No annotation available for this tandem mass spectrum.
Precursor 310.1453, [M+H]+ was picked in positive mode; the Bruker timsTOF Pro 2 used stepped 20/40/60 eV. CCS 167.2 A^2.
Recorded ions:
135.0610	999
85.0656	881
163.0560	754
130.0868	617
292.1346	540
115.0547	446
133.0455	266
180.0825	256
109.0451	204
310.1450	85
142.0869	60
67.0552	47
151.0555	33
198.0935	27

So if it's [M+H]+, the molecule itself is 310.1453 - 1.0073 = 309.1380 Da.
31 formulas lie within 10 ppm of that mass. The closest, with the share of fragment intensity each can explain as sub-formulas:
C16H20FNO4 +1.3 ppm, 99%
C14H17F2N5O -6.8 ppm, 75%
C12H16FN7O2 +9.9 ppm, 89%
Going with C16H20FNO4 here - most fragments fit it, +1.3 ppm off, RDBE 7.
So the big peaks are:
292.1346 C16H19FNO3+, loss of water (H2O)
180.0825 C10H11FNO+, loss of C6H10O3
163.0560 C10H8FO+, loss of C6H13NO3
135.0610 C9H8F+, loss of C7H13NO4
133.0455 C9H6F+, loss of C7H15NO4
130.0868 C6H12NO2+, loss of C10H9FO2
115.0547 C9H7+, loss of C7H14FNO4
109.0451 C7H6F+, loss of C9H15NO4; fluorobenzyl
85.0656 C5H9O+, loss of C11H12FNO3
Identification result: 2-[(3-fluorophenyl)methyl]-3-[(oxan-2-yl)formamido]propanoic acid (C16H20FNO4) with SMILES c1(CC(CNC(=O)C2CCCCO2)C(=O)O)cccc(F)c1.
